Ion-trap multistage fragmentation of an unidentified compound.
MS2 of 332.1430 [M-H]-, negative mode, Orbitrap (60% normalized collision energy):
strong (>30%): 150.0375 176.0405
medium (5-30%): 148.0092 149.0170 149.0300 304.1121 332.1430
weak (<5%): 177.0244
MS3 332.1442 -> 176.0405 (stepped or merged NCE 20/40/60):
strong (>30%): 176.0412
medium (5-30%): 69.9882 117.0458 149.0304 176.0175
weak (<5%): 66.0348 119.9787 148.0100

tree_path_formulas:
C17H22N3O2S- -(C8H14NO2)-> C9H8N2S-
1. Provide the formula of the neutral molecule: C17H23N3O2S
2. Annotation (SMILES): CC1CN(CC(=O)Nc2sc3c(c2C#N)CCCC3)CC(C)O1
